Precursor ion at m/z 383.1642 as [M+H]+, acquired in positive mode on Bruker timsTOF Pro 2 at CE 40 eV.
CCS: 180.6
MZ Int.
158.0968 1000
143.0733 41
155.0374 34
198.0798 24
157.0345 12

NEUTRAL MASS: 382.1560
CANDIDATE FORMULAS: C21H23ClN4O (+2.3 ppm), C16H28FO7P (+3.3 ppm), C14H17F3N10 (-5.4 ppm), C22H18N6O (+7.1 ppm), C14H28FN4O3PS (-9.0 ppm); 103 CHNOPSFCl formulas within 10 ppm
FORMULA: C21H23ClN4O
PRECURSOR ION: C21H24ClN4O+
FRAGMENTS: 158.0968 C11H12N+, 155.0374 C7H8ClN2+, 143.0733 C10H9N+
SMILES: CC(C(=O)N1CCN(c2ccc(Cl)cn2)CC1)c1cn(C)c2ccccc12
